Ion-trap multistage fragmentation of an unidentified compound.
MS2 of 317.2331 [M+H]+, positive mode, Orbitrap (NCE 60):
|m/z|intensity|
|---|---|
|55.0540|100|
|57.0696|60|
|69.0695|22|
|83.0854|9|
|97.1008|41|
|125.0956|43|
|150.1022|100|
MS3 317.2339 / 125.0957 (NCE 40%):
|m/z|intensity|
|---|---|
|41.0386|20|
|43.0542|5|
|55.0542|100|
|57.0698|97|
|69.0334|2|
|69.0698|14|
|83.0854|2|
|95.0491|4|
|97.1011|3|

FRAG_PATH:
C18H29N4O+, minus C10H16N4 gives C8H13O+
1. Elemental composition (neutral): C18H28N4O
2. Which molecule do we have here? 4,6-dimethyl-2-[4-(2,2,3,3-tetramethylcyclopropanecarbonyl)piperazin-1-yl]pyrimidine
3. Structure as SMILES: Cc1cc(C)nc(N2CCN(C(=O)C3C(C)(C)C3(C)C)CC2)n1
